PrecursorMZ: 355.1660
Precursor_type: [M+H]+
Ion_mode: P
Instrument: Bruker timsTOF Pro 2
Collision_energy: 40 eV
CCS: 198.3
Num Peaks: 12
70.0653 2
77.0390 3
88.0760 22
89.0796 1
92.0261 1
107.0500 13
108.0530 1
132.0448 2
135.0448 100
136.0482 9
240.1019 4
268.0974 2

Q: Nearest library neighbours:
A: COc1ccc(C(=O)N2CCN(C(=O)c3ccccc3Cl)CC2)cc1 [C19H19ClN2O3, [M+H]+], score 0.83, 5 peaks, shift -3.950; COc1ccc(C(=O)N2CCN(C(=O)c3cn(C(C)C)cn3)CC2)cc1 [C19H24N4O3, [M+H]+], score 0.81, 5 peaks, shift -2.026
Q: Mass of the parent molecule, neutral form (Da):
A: 354.1580
Q: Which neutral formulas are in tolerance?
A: C20H22N2O4 (+2.2 ppm), C10H23FN8O3S (-3.0 ppm), C13H27N2O7P (+8.9 ppm); 63 CHNOPSFCl formulas within 10 ppm
Q: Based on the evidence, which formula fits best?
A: C20H22N2O4
Q: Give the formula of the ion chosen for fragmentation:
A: C20H23N2O4+
Q: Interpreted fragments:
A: 135.0448 C8H7O2+, 107.0500 C7H7O+, 88.0760 C4H10NO+
Q: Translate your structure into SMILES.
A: c1(CC(=O)N2CCOCC2)ccc(NC(=O)c2cccc(OC)c2)cc1
